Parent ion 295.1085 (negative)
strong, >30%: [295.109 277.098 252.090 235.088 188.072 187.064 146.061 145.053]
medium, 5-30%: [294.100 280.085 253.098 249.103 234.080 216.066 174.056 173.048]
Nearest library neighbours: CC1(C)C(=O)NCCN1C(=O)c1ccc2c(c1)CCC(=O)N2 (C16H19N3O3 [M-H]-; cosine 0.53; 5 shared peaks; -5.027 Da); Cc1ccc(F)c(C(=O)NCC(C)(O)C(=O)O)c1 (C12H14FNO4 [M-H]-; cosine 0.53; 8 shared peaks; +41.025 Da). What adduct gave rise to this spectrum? [M-H]-. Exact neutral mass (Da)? 296.1161. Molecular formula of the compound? C17H16N2O3. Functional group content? phenol; alcohol; benzene ring; pyridine. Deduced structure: Cc1noc(C)c1-c1cc(O)cc(C(O)c2cccnc2)c1. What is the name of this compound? OXFBD04. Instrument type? Orbitrap ID-X. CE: 30% (normalized).
